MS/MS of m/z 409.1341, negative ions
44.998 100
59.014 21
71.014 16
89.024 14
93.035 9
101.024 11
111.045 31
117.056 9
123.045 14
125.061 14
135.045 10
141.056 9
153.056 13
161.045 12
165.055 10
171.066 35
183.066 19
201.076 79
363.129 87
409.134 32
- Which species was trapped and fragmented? [M+HCOO]-
- Which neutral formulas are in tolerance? C14H25ClF4N2S (-1.1 ppm), C15H24O10 (-2.9 ppm), C16H26Cl2F4 (+3.1 ppm), C10H21N8O5P (-3.7 ppm); 51 CHNOPSFCl formulas within 5 ppm
- Which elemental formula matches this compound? C15H24O10
- Molecular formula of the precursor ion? C16H25O12-
- Exercise: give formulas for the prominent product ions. 363.129 C15H23O10-; 201.076 C9H13O5-; 183.066 C9H11O4-; 171.066 C8H11O4-; 111.045 C6H7O2-; 71.014 C3H3O2-; 59.014 C2H3O2-; 44.998 CHO2-
- Functional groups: alcohol, glycoside, epoxide
- Output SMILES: C1(O)C(OC2OCCC3C(O)C4OC4(CO)C23)OC(CO)C(O)C1O
- Can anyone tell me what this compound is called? Dihydrocatalpol
- MS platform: Orbitrap ID-X, MSn scans merged into one pseudo-MS2
- Which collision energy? stepped or merged NCE 15/20/40/60
